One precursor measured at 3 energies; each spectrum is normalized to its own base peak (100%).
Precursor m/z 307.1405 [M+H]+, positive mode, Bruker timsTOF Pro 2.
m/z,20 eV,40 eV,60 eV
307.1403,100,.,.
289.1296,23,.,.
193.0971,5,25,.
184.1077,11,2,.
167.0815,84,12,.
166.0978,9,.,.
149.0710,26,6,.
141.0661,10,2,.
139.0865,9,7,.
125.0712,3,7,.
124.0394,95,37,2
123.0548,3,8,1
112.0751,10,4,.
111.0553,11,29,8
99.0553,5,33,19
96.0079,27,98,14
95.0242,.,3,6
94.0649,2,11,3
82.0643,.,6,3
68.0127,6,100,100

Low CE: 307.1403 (C14H19N4O4+) most intense. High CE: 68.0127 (C3H2NO+) most intense.
1. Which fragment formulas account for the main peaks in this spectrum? 289.1296 C14H17N4O3+, 193.0971 C10H13N2O2+, 184.1077 C8H14N3O2+, 167.0815 C8H11N2O2+, 149.0710 C8H9N2O+, 124.0394 C6H6NO2+, 111.0553 C5H7N2O+, 99.0553 C4H7N2O+
2. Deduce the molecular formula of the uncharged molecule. C14H18N4O4
3. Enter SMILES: CCc1nocc1C(=O)NC1COCC1Oc1cnn(C)c1
